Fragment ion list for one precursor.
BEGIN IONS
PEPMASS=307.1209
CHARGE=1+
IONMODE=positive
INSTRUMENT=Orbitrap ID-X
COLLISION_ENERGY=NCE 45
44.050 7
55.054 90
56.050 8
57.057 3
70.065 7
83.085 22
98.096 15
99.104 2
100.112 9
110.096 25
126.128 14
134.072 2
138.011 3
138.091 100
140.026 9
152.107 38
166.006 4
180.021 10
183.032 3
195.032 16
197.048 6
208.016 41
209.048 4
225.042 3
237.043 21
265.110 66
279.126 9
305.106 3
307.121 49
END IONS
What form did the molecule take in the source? [M+H]+. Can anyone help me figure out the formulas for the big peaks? 265.110 C14H18ClN2O+, 138.091 C8H12NO+, 55.054 C4H7+. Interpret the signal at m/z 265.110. C14H18ClN2O+. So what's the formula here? C16H19ClN2O2. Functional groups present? imide, tertiary amine, benzene ring, aryl chloride. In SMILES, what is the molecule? C1CCCN(C2CC(=O)N(c3ccc(Cl)cc3)C2=O)CC1.
